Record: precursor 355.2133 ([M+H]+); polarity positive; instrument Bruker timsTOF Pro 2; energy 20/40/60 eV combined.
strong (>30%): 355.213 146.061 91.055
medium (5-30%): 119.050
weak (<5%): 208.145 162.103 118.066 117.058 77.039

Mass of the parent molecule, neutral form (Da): 354.2056
Annotated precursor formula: C20H27N4O2+
Which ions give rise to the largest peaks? 208.145 C11H18N3O+, 146.061 C9H8NO+, 119.050 C8H7O+, 91.055 C7H7+, 77.039 C6H5+
Fragment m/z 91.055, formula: C7H7+
The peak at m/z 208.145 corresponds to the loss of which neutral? C9H9NO
State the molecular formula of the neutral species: C20H26N4O2
Unsaturation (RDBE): 10
Please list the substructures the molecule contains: methoxy; tertiary amine; nitrile; benzene ring; pyrrolidine; pyrazole
Structural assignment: CCOCC1CN(Cc2ccc(OC)c(C#N)c2)CC1c1cnn(C)c1
